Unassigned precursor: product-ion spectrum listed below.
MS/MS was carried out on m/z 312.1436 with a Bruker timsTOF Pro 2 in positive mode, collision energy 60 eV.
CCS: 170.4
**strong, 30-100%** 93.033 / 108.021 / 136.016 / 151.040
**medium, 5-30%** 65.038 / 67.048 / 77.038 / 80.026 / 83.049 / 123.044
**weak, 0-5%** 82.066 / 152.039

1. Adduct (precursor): [M+H]+
2. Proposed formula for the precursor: C15H22NO6+
3. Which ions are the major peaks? 151.040 C8H7O3+; 136.016 C7H4O3+; 108.021 C6H4O2+; 93.033 C6H5O+; 83.049 C5H7O+
4. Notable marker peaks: 77.038 = phenyl
5. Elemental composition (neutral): C15H21NO6
6. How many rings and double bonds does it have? 6
7. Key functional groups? amide; phenol; alcohol; methoxy; benzene ring
8. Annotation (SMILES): COc1cccc(C(=O)NCC2(OCCO)CCOC2)c1O
